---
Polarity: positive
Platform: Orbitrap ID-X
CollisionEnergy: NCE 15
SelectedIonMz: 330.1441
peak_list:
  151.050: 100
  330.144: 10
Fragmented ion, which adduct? [M+H]+
What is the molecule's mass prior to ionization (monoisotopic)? 329.1376
Formula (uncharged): C17H19N3O4
Determine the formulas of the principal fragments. 151.050 C7H7N2O2+
Identify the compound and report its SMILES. c1nn2c(c1C(=O)NC(Cc1ccccc1)C(=O)OC)OCCC2
